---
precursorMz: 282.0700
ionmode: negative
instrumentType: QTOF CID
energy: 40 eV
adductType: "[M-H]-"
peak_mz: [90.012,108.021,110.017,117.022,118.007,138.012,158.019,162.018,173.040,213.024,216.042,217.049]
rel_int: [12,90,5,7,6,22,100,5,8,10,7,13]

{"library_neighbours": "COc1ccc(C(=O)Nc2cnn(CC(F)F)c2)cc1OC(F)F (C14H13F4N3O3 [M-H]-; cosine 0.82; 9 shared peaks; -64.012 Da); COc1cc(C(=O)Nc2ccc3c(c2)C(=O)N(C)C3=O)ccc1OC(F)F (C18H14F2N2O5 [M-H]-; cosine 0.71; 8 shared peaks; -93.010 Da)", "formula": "C12H11F2N3O3", "precursor_ion": "C12H10F2N3O3-", "smiles": "COc1cc(C(=O)Nc2cn[nH]c2)ccc1OC(F)F"}
